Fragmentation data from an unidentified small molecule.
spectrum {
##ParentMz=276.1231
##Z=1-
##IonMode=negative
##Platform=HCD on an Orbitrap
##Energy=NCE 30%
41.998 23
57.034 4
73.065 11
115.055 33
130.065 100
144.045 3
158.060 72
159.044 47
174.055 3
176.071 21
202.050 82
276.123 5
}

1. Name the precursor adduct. [M-H]-
2. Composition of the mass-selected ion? C15H18NO4-
3. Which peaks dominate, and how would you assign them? 202.050 C11H8NO3-, 176.071 C10H10NO2-, 159.044 C10H7O2-, 158.060 C10H8NO-, 130.065 C9H8N-, 115.055 C9H7-, 73.065 C4H9O-, 41.998 CNO-
4. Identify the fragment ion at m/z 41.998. CNO-
5. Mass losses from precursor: C5H8O2 (C5H8O2 (Boc group as isobutene + CO2)) to 176.071
6. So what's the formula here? C15H19NO4
7. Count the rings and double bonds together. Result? 7
8. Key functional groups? carboxylic acid, carbamate, benzene ring
9. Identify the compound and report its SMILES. CC(C)(C)OC(=O)N1Cc2ccccc2CC1C(=O)O
10. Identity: Boc-D-Tic-OH
